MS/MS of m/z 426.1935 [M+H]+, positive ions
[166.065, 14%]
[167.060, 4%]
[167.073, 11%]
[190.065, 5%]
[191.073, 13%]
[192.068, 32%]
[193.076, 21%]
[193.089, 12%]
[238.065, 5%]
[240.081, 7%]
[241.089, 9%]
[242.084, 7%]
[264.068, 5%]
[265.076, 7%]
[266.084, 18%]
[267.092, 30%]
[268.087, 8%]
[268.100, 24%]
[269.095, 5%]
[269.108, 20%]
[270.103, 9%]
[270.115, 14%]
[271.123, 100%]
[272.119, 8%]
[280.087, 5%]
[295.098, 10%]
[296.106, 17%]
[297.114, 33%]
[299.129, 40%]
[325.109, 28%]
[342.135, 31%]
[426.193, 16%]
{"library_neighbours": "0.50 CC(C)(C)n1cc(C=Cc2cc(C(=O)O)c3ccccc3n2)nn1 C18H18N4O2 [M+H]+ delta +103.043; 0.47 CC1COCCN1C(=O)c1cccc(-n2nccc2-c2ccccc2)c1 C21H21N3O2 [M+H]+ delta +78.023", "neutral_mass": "425.1852", "formula": "C25H23N5O2", "groups": "amide, benzene ring, pyridine, pyrazole", "smiles": "O=C(NC1CCOCC1)c1ccc(-c2cc(-c3cn[nH]c3-c3ccccn3)ccn2)cc1", "instrument": "Orbitrap ID-X, MSn scans merged into one pseudo-MS2", "collision_energy": "stepped or merged NCE 20/40/60"}
